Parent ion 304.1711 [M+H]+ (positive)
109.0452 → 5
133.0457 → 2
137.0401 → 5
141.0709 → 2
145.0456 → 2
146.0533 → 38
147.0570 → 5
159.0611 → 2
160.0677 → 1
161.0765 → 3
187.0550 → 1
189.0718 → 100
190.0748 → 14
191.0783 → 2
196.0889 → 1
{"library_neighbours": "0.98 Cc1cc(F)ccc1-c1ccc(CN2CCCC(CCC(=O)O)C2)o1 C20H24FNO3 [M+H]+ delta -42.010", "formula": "C18H22FNO2", "precursor_ion": "C18H23FNO2+", "fragments": "189.0718 C12H10FO+, 161.0765 C11H10F+, 146.0533 C10H7F+, 109.0452 C7H6F+", "smiles": "Cc1cc(F)ccc1-c1ccc(CN2CC(C)C(CO)C2)o1", "name": "[(3S,4S)-1-{[5-(4-fluoro-2-methylphenyl)furan-2-yl]methyl}-4-methylpyrrolidin-3-yl]methanol", "instrument": "Bruker timsTOF Pro 2", "collision_energy": "stepped 20/40/60 eV", "ccs": "174.8"}
